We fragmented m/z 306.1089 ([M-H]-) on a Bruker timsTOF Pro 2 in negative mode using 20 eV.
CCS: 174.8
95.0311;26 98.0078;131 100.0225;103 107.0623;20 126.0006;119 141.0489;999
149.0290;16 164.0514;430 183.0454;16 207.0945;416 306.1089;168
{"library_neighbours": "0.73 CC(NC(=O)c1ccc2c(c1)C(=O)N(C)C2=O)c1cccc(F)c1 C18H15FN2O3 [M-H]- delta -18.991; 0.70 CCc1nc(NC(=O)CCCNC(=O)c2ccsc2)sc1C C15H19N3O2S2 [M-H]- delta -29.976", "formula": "C15H18FN3OS", "fragments": "207.0945 C11H12FN2O-; 164.0514 C9H7FNO-; 141.0489 C6H9N2S-; 100.0225 C4H6NS-", "smiles": "N(C(=O)NC(C)c1cnc(C)s1)C(C)c1ccc(F)cc1"}
